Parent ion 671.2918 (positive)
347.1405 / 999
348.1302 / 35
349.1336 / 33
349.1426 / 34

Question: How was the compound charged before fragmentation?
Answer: [2M+Na]+
Question: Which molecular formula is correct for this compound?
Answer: C16H24N2O3S
Question: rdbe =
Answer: 6
Question: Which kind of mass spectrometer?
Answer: Bruker timsTOF Pro 2
Question: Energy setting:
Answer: 40 eV
Question: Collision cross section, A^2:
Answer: 248.7
